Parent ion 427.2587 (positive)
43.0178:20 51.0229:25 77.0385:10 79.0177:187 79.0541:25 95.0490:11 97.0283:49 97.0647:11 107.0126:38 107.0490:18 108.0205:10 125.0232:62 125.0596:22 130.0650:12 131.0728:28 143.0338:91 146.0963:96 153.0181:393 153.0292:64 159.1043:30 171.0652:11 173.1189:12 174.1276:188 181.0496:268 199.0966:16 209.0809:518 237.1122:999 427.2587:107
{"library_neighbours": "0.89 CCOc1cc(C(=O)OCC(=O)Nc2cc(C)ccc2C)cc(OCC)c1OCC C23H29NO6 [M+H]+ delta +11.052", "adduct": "[M+H]+", "neutral_mass": "426.2519", "formula": "C25H34N2O4", "precursor_ion": "C25H35N2O4+", "fragments": "237.1122 C13H17O4+; 209.0809 C11H13O4+; 174.1276 C12H16N+", "smiles": "CCOc1cc(C(=O)NCCc2ccc3c(c2)CCCN3C)cc(OCC)c1OCC", "instrument": "Orbitrap ID-X, MSn scans merged into one pseudo-MS2", "collision_energy": "stepped or merged NCE 20/30/40/60"}
